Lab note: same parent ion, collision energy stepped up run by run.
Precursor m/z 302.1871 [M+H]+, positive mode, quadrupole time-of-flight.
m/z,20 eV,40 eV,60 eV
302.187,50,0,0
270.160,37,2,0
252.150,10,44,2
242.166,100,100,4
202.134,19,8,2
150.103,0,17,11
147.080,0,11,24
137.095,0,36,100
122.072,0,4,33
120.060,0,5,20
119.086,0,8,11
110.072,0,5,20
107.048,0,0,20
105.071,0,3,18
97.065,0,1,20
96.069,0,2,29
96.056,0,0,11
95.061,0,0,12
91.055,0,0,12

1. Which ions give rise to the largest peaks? 270.160 C16H20N3O+; 252.150 C16H18N3+; 242.166 C15H20N3+; 202.134 C12H16N3+; 150.103 C8H12N3+; 122.072 C6H8N3+; 119.086 C9H11+; 110.072 C5H8N3+
2. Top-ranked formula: C17H23N3O2
3. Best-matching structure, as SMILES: COC(C)(C)C(=O)Nc1cc(CCc2ccccc2C)n[nH]1
